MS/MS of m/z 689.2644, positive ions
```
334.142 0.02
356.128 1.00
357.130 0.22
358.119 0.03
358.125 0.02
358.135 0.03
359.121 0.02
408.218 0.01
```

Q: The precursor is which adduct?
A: [2M+Na]+
Q: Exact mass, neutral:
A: 333.1372
Q: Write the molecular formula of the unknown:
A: C14H19N7OS
Q: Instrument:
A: Bruker timsTOF Pro 2
Q: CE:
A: 20 eV
Q: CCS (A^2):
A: 251.4
